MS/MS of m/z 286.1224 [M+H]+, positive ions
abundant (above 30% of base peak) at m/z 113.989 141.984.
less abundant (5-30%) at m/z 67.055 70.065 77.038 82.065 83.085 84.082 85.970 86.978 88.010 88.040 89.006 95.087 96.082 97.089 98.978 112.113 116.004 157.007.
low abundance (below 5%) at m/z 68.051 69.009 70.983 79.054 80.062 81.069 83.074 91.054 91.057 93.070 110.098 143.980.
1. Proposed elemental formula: C12H19N3O3S
2. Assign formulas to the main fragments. 157.007 C5H5N2O2S+, 141.984 C4H2N2O2S+, 113.989 C3H2N2OS+, 112.113 C7H14N+, 96.082 C6H10N+
3. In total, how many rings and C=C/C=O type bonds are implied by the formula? 5
4. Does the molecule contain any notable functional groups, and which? alcohol, methoxy, urea, thiazole
5. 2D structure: COc1cnc(NC(=O)N2CCCC(C)(O)CC2)s1
6. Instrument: Bruker timsTOF Pro 2
7. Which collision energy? 60 eV
8. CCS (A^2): 163.8
